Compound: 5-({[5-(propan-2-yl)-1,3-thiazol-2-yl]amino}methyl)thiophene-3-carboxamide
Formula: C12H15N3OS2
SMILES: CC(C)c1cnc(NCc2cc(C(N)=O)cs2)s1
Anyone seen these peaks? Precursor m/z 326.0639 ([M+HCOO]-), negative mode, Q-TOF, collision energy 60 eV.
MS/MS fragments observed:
[70.995, 7%]
[98.006, 10%] <C4H4NS->
[107.062, 6%]
[125.017, 100%] <C5H5N2S->
[140.042, 31%] <C6H8N2S->
CCS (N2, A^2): 177.6
